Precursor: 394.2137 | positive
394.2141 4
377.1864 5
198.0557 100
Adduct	[M+H]+
Formula	C23H27N3O3
Fragments	377.1864 C23H25N2O3+, 198.0557 C12H8NO2+
Neutral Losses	H3N (ammonia) to 377.1864
Smiles	NC(=O)CC1CCC2CN(C(=O)c3ccc(Oc4cccnc4)cc3)CCC2C1
Instrument	Bruker timsTOF Pro 2
Collision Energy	40 eV
Ccs	190.3
